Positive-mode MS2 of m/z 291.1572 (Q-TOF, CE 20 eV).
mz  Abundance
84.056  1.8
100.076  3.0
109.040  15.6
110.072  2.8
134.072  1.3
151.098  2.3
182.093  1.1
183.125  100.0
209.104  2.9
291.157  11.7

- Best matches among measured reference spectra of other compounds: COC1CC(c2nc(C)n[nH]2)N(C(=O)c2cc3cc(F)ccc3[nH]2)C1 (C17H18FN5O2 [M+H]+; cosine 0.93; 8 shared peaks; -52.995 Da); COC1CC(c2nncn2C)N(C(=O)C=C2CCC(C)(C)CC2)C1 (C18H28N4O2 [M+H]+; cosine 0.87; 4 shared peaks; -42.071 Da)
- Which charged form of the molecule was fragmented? [M+H]+
- From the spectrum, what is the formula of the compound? C13H18N6O2
- Which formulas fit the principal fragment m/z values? 183.125 C8H15N4O+, 109.040 C5H5N2O+
- In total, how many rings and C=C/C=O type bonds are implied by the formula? 8
- Propose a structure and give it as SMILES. COC1CC(c2nc(C)n[nH]2)N(C(=O)c2cn[nH]c2C)C1
